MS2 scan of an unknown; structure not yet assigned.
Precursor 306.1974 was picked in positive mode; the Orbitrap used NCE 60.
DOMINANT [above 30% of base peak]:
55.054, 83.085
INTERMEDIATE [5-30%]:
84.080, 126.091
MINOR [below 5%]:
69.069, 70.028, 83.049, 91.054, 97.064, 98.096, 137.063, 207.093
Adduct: [M+H]+
Formula: C17H24FN3O
Groups: aniline nitrogen; urea; benzene ring; piperidine; piperazine; aryl fluoride
Smiles: CC1CCN(C(=O)N2CCN(c3ccc(F)cc3)CC2)CC1
